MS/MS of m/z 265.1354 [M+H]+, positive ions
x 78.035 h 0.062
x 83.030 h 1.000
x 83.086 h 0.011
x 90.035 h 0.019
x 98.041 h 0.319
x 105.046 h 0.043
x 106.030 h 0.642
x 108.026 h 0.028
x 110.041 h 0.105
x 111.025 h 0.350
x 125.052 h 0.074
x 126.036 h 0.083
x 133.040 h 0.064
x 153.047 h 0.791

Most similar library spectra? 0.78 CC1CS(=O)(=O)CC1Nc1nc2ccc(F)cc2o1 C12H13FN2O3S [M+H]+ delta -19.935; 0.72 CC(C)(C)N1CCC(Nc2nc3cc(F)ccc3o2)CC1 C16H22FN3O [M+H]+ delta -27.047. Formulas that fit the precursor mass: C11H18F2N2O3 (-1.6 ppm), C14H17FN2O2 (+2.7 ppm), C13H22ClFO2 (-4.2 ppm), C9H17F5N2O (+7.6 ppm), C9H20N4O3S (+9.5 ppm); 13 CHNOPSFCl formulas within 10 ppm. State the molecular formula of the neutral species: C14H17FN2O2. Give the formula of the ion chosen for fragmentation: C14H18FN2O2+. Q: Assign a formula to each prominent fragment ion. 153.047 C7H6FN2O+; 125.052 C6H6FN2+; 110.041 C6H5FN+. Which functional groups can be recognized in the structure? benzene ring; aryl fluoride. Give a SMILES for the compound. CCCC1(Nc2nc3c(F)cccc3o2)CCOC1. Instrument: Bruker timsTOF Pro 2. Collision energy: 60 eV. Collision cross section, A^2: 157.0.
